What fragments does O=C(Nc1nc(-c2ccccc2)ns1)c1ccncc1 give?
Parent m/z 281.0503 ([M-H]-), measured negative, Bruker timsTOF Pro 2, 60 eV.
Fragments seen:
78.035 53 C5H4N-, 103.030 10 C6H3N2-, 146.037 100
Collision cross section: 163.4
